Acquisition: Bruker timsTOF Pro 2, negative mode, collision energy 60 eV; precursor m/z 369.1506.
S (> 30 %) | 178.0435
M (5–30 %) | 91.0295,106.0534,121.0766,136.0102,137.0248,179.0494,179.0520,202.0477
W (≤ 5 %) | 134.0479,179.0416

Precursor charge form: [M-H]-
Calculate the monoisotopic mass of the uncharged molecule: 370.1576
Formula, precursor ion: C18H21N6OS-
What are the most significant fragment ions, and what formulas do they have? 178.0435 C8H8N3S-; 121.0766 C7H9N2-; 106.0534 C6H6N2-; 91.0295 C5H3N2-
Assign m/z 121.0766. C7H9N2-
Loss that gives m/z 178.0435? C10H13N3O
Deduce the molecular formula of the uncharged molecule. C18H22N6OS
Unsaturation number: 11
Which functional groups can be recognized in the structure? lactam; thiophene; pyrazole; pyrimidine
Structure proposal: c1c(C2C(CNc3nc(C)nc4scc(C)c34)CC(=O)N2C)cnn1C
